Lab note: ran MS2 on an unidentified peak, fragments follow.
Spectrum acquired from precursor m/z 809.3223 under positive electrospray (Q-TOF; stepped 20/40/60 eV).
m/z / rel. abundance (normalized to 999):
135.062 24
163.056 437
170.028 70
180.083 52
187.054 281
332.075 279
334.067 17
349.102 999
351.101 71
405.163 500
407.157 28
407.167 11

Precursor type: [2M+H]+
What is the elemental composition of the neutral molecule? C21H25FN2O3S
Compound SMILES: CC(C)(C)NS(=O)(=O)c1ccccc1CNC(=O)C1CC1c1ccc(F)cc1
